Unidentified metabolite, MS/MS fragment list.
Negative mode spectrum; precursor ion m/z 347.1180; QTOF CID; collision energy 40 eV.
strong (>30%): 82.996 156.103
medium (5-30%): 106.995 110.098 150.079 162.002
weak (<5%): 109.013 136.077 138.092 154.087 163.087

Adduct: [M-H]-
Formula: C16H20N4O3S
Smiles: n1nc(C(=O)N2CCCCC2CCC(=O)O)cn1Cc1cccs1
